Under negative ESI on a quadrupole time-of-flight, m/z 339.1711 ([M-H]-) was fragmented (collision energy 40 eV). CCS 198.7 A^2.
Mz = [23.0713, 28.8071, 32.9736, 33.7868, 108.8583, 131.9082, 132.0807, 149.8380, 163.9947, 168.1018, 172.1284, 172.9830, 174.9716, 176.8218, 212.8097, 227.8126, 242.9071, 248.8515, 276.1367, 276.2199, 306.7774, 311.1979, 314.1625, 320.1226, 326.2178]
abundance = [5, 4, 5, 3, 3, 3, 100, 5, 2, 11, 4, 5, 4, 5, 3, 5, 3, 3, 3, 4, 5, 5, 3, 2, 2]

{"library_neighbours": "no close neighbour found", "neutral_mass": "340.1787", "formula": "C20H24N2O3", "fragments": "276.1367 C19H18NO-, 168.1018 C9H14NO2-, 132.0807 C9H10N-", "groups": "carboxylic acid, tertiary amine, benzene ring, pyrrolidine", "smiles": "Cc1ccc(-c2cc(CN3C(C(=O)O)CC4CCCCC43)on2)cc1"}
